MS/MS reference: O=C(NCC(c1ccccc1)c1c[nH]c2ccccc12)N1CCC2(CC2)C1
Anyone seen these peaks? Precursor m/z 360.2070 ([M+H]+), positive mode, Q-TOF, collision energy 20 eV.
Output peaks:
# m/z (Th)	relative abundance	ion
81.0699	4.4	C6H9+
98.0967	29.6	C6H12N+
124.0761	47.1	C7H10NO+
141.1027	9.1	C7H13N2O+
153.1029	3.4	C8H13N2O+
208.1128	11.3	C15H14N+
220.1129	100.0	C16H14N+
243.1498	82.0	C15H19N2O+
263.1186	12.4	C17H15N2O+
360.2074	38.2	C23H26N3O+
